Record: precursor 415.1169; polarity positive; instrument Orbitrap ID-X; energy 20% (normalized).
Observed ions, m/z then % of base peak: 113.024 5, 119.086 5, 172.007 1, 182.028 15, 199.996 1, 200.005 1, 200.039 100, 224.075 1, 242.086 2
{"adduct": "[M+NH4]+", "formula": "C17H19NO8S", "smiles": "Cc1oc(=O)oc1COC(=O)C1=C(C2CCCO2)SC2C(C(C)O)C(=O)N12", "name": "Faropenem daloxate"}
